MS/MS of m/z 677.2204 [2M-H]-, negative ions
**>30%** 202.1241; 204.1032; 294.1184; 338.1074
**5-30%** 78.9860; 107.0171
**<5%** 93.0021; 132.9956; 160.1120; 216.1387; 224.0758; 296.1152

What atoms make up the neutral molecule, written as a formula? C16H21NO5S. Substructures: carboxylic acid; amide; sulfone; benzene ring; piperidine. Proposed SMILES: O=S(C)(=O)C(C)C(=O)N1CCC(c2ccccc2C(=O)O)CC1. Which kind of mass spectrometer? Bruker timsTOF Pro 2. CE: 60 eV. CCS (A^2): 259.0.
